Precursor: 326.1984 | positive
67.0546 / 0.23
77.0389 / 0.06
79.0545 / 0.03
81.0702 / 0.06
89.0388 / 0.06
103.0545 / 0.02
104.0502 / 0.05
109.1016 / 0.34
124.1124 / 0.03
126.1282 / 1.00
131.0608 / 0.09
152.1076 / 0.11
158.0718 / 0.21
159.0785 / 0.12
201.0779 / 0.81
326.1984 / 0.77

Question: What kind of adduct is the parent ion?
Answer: [M+H]+
Question: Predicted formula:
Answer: C18H23N5O
Question: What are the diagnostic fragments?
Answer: 77.0389 = phenyl
Question: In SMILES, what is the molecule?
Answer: c1(CNC(=O)N2CCCC3CCCC32)cccc(-n2cncn2)c1
Question: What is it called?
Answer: N-{[3-(1H-1,2,4-triazol-1-yl)phenyl]methyl}-octahydro-1H-cyclopenta[b]pyridine-1-carboxamide
Question: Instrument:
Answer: Bruker timsTOF Pro 2
Question: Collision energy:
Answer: stepped 20/40/60 eV
Question: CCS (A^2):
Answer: 183.1
